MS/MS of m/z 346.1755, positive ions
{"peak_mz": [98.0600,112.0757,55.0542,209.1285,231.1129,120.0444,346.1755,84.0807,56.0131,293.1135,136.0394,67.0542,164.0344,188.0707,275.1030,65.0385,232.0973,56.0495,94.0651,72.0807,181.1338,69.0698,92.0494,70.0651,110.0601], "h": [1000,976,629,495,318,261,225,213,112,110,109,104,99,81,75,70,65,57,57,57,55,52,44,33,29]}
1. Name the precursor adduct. [M+H]+
2. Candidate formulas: C18H23N3O4 (-1.8 ppm), C19H24FN3S (+2.1 ppm), C11H20FN9O3 (+2.6 ppm), C18H26ClF2NO (+3.3 ppm), C11H23N9O2S (-3.8 ppm); 22 CHNOPSFCl formulas within 5 ppm
3. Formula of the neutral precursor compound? C18H23N3O4
4. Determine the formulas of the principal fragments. 112.0757 C6H10NO+, 98.0600 C5H8NO+, 55.0542 C4H7+
5. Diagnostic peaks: 84.0807 = tetrahydropyridinium (piperidine type)
6. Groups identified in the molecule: carboxylic acid; amide; urea; benzene ring; piperidine; pyrrolidine
7. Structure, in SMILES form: O=C(O)c1ccc(NC(=O)C2CCN(C(=O)N3CCCC3)CC2)cc1
8. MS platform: Orbitrap ID-X, MSn scans merged into one pseudo-MS2
9. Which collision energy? NCE 20/30/40/60 merged
